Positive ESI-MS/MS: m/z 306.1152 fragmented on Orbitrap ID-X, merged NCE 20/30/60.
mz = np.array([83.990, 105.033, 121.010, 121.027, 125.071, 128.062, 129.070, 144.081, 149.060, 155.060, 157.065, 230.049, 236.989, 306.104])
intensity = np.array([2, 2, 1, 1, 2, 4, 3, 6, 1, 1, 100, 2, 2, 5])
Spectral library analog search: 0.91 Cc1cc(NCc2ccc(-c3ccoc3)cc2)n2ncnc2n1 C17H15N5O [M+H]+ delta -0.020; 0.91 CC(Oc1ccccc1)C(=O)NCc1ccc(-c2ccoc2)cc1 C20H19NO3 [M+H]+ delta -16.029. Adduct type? [M+H]+. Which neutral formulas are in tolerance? C16H19NO3S (-2.1 ppm), C9H16FN7O2S (+3.0 ppm), C7H18F2N5O4P (+4.8 ppm); 19 CHNOPSFCl formulas within 5 ppm. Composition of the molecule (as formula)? C16H19NO3S. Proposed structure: CSCCC(NCc1ccc(-c2ccccc2)o1)C(=O)O.
